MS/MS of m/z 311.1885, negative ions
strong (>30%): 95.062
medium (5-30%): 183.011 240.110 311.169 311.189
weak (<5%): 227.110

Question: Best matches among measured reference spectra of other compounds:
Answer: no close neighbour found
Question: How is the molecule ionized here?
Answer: [M-H]-
Question: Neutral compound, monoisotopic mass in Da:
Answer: 312.1950
Question: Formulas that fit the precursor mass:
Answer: C18H24N4O (+2.5 ppm), C14H29FO6 (+3.1 ppm), C12H26F2N4O3 (-4.9 ppm), C13H30FN2O3P (-6.5 ppm), C11H21FN10 (+7.4 ppm); 19 CHNOPSFCl formulas within 10 ppm
Question: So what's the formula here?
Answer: C18H24N4O
Question: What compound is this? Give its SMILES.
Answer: Cc1cc(C(=O)Nc2cccc(CCN3CCCC3)c2)n(C)n1
Question: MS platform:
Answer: Bruker timsTOF Pro 2
Question: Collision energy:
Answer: 40 eV
Question: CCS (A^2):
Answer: 190.4
